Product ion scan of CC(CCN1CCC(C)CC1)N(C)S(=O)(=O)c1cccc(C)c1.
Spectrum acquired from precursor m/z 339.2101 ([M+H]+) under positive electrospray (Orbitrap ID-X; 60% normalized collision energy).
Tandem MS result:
<pre>
    112.112:100
    70.065:22
    109.065:13
    44.049:10
    155.016:8
    69.070:7
    91.054:6
    154.159:4
    212.075:4
    56.049:3
    119.060:2
</pre>
